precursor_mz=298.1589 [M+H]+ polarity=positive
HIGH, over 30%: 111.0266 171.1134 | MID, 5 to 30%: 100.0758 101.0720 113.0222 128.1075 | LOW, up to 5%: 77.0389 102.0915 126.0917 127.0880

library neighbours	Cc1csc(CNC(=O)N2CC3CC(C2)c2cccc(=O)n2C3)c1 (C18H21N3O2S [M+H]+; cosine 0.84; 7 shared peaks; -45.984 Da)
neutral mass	297.1511
candidate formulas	C12H17F2N7 (+0.9 ppm), C14H23N3O2S (+1.8 ppm), C13H25ClFNO3 (+3.1 ppm), C16H24ClNO2 (+7.0 ppm); 22 CHNOPSFCl formulas within 10 ppm
formula	C14H23N3O2S
fragments	171.1134 C8H15N2O2+; 111.0266 C6H7S+; 100.0758 C5H10NO+
rdbe	5
smiles	Cc1ccsc1CNC(=O)NCCCN1CCOCC1
instrument	Bruker timsTOF Pro 2
collision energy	40 eV
ccs	165.8
